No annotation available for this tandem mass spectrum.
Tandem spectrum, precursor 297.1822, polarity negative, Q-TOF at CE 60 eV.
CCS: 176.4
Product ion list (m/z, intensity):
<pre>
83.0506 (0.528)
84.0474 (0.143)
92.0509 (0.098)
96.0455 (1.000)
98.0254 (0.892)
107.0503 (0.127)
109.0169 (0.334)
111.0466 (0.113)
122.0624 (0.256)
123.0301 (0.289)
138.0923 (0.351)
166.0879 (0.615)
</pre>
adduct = [M-H]-
precursor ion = C15H25N2O4-
formula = C15H26N2O4
groups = amide, lactam, alcohol
name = N-[3-(hydroxymethyl)oxan-3-yl]-1-(2-methylpropyl)-5-oxopyrrolidine-3-carboxamide
smiles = CC(C)CN1CC(C(=O)NC2(CO)CCCOC2)CC1=O
